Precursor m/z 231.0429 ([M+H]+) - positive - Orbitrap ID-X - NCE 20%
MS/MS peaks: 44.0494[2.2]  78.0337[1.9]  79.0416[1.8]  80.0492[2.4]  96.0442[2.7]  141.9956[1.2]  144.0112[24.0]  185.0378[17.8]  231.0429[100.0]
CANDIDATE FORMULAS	C6H12F2N2OS2 (-1.3 ppm), C8H10N2O4S (-2.2 ppm), C8H16ClFS2 (-4.2 ppm), C8H7F5O2 (-4.3 ppm), C10H11ClO4 (+4.5 ppm); 13 CHNOPSFCl formulas within 5 ppm
FORMULA	C8H10N2O4S
FRAGMENTS	185.0378 C7H9N2O2S+; 144.0112 C5H6NO2S+
NEUTRAL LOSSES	CH2O2 (formic acid (or H2O + CO)) to 185.0378
SMILES	c1ccc(S(=O)(=O)N(C)CC(=O)O)cn1
